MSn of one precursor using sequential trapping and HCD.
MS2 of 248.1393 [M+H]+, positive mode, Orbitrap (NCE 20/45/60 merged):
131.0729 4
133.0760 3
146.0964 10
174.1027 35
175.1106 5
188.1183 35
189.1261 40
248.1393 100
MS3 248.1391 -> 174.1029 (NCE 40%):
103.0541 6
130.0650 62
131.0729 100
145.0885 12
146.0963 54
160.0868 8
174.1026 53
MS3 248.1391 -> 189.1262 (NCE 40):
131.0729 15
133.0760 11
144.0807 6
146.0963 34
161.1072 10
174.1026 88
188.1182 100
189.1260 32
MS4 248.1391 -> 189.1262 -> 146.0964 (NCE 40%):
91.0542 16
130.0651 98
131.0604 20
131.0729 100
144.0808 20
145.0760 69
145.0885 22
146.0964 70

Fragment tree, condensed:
C13H18N3O2+ -(C3H6O2)-> C10H12N3+
C13H18N3O2+ -(C2H3O2)-> C11H15N3+ -(CH3N2)-> C10H12N+
FORMULA	C13H17N3O2
SMILES	Cc1nc2c(c(C)nn2C)c(C)c1CCC(=O)O
